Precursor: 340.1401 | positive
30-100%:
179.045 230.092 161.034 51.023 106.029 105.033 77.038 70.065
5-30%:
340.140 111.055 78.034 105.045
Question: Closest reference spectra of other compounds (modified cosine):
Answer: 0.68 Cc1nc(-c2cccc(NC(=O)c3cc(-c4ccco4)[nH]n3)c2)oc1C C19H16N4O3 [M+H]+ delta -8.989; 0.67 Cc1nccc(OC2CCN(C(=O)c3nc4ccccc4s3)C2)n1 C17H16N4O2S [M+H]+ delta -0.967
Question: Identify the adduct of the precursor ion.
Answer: [M+H]+
Question: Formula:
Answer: C17H17N5O3
Question: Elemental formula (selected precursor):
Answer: C17H18N5O3+
Question: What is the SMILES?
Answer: Cc1nccc(OC2CCN(C(=O)c3cc(-c4ccco4)[nH]n3)C2)n1
Question: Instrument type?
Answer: Orbitrap ID-X, MSn scans merged into one pseudo-MS2
Question: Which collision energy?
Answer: NCE 15/20/40/60 merged
